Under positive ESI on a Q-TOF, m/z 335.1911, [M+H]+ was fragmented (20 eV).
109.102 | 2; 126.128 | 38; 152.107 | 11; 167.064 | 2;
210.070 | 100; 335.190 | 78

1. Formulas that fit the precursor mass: C12H21F3N8 (-0.9 ppm), C17H26N4OS (+3.3 ppm), C13H26N4O6 (-4.2 ppm), C21H28ClF (-7.6 ppm), C17H23FN4O2 (+9.9 ppm); 29 CHNOPSFCl formulas within 10 ppm
2. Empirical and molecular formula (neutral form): C17H26N4OS
3. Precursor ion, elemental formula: C17H27N4OS+
4. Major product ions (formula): 210.070 C9H12N3OS+; 152.107 C9H14NO+; 126.128 C8H16N+
5. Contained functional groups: urea, piperidine, pyrrolidine, thiazole
6. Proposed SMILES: O=C(NC1CCN(c2nccs2)CC1)N1CC2CCCCC2C1
